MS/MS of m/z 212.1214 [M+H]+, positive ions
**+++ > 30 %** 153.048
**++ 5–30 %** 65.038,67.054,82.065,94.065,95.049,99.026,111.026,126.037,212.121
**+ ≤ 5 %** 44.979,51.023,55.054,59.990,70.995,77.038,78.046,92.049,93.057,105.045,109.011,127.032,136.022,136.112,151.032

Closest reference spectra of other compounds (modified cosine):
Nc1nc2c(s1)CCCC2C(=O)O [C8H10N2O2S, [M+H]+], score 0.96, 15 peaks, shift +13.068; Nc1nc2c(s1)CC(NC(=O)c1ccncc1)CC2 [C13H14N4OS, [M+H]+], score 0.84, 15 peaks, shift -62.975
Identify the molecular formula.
C10H17N3S
Product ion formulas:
153.048 C7H9N2S+, 126.037 C6H8NS+, 82.065 C5H8N+, 67.054 C5H7+, 65.038 C5H5+, 55.054 C4H7+
Class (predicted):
Organic nitrogen compounds > Organonitrogen compounds > Amines
Elucidated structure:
CCCNC1CCc2nc(N)sc2C1
MS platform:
Orbitrap ID-X, MSn scans merged into one pseudo-MS2
CE:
NCE 20/30/40/60 merged
